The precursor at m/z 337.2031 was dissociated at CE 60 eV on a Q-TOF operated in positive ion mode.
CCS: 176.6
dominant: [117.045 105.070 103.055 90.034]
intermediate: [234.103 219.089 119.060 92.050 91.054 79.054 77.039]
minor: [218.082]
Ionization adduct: [M+H]+
Elemental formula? C20H24N4O
Suggested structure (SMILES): Cc1ccc(C#N)c(NCc2ccccc2CN2CCCC2CO)n1
